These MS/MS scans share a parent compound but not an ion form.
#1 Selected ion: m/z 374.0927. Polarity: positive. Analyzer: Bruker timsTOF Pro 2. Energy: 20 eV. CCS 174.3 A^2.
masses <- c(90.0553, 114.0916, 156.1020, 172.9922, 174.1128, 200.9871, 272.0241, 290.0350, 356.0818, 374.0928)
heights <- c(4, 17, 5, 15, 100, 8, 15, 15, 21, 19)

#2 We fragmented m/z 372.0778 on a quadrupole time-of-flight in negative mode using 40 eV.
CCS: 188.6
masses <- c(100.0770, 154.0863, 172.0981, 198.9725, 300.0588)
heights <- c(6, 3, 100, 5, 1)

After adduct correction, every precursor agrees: 373.0854 from 374.0927 as [M+H]+, 373.0851 from 372.0778 as [M-H]-.
1. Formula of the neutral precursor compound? C17H21Cl2NO4
2. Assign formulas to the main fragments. from the [M-H]- precursor, 198.9725 C9H5Cl2O-; 172.0981 C8H14NO3-; 100.0770 C5H10NO-
3. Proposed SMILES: O=C(O)CCN(C(=O)CCc1cccc(Cl)c1Cl)C1CCOCC1
